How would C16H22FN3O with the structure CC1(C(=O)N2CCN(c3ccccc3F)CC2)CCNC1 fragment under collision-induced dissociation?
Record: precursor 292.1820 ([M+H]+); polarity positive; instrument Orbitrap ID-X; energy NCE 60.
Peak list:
84.080 100.0
138.071 21.1
55.054 11.9
181.114 10.5
67.054 10.1
42.034 8.6
112.075 7.0
82.065 7.0
56.049 5.5
57.070 4.9
69.057 3.6
44.049 2.5
